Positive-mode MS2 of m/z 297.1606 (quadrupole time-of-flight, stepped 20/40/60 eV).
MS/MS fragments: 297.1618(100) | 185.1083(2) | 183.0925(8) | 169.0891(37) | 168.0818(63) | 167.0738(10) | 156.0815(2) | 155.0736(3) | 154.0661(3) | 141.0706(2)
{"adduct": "[M+H]+", "neutral_mass": "296.1525", "precursor_ion": "C18H21N2O2+", "fragments": "169.0891 C12H11N+; 168.0818 C12H10N+; 167.0738 C12H9N+", "formula": "C18H20N2O2", "rdbe": "10", "groups": "amide, benzene ring, pyridine", "smiles": "O=C(NCc1ccc(-c2cccnc2)cc1)C1CCCOC1"}
